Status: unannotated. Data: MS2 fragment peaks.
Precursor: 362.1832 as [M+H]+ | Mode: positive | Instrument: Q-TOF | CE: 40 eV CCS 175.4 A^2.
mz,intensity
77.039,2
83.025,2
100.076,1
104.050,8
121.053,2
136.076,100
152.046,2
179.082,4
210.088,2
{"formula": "C17H23N5O4", "smiles": "COc1cc(CCNC(=O)N2CC(C)OC(c3nc(C)no3)C2)ccn1"}
